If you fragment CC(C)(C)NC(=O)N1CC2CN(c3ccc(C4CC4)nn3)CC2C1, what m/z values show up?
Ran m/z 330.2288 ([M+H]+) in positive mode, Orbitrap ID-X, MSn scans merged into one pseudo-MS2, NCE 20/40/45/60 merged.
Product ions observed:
m/z: 121.0758 height: 0.11 assignment: C7H9N2+, m/z: 186.1026 height: 0.53 assignment: C11H12N3+, m/z: 198.1026 height: 0.18 assignment: C12H12N3+, m/z: 229.1449 height: 0.31 assignment: C13H17N4+, m/z: 231.1605 height: 1.00 assignment: C13H19N4+, m/z: 257.1397 height: 0.40 assignment: C14H17N4O+, m/z: 274.1664 height: 0.48 assignment: C14H20N5O+, m/z: 330.2295 height: 0.21 assignment: C18H28N5O+
